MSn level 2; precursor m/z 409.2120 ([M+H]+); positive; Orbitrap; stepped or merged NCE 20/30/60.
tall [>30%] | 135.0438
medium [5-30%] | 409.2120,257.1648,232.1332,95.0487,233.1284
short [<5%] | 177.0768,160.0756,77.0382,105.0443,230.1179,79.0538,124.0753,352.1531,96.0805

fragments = 257.1648 C16H21N2O+, 232.1332 C14H18NO2+, 135.0438 C8H7O2+
diagnostic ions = 135.0438 = methylenedioxybenzyl or methoxybenzoyl, 77.0382 = phenyl
formula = C24H28N2O4
rdbe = 12
smiles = COc1ccccc1C(=O)N1CCC(COc2ccccc2C(=O)NC2CC2)CC1
